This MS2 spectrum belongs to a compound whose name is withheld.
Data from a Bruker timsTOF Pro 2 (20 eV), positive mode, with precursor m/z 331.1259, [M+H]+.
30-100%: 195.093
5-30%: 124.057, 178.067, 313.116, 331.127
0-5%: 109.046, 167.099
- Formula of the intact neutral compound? C18H16F2N2O2
- Predicted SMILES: O=C(Cc1ccccc1F)NC1CCN(c2ccccc2F)C1=O
